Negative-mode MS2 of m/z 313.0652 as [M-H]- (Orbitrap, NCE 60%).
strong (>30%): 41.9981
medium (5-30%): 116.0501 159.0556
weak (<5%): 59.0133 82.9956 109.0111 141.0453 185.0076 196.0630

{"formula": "C16H14N2O3S", "fragments": "159.0556 C9H7N2O-, 116.0501 C8H6N-, 41.9981 CNO-", "groups": "carboxylic acid; amide; benzene ring; indole; thiophene", "smiles": "O=C(O)CC(NC(=O)c1ccc2cc[nH]c2c1)c1cccs1"}
